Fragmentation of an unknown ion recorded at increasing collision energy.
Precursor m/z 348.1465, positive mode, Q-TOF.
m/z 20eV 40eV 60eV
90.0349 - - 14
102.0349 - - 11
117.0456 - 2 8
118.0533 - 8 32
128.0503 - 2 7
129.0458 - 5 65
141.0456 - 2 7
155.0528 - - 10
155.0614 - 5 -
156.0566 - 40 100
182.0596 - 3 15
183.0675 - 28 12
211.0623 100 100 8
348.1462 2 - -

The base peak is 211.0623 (C11H7N4O+) when the collision energy is low and 156.0566 (C9H6N3+) when it is high.
{"adduct": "[M+H]+", "fragments": "211.0623 C11H7N4O+, 183.0675 C10H7N4+, 156.0566 C9H6N3+, 102.0349 C7H4N+, 90.0349 C6H4N+", "formula": "C19H17N5O2", "smiles": "n1cc(C#N)c(N)n1-c1ccc(C(=O)Nc2cc(C)ccc2OC)cc1"}
